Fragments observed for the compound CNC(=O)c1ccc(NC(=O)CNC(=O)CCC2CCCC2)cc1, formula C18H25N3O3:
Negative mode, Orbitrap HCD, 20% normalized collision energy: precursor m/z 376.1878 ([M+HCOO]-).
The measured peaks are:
mz = np.array([149.0717,180.1026,206.0930,330.1826])
intensity = np.array([0.063,0.040,0.069,1.000])
assignment = ["C8H9N2O-","C10H14NO2-","C10H12N3O2-","C18H24N3O3-"]
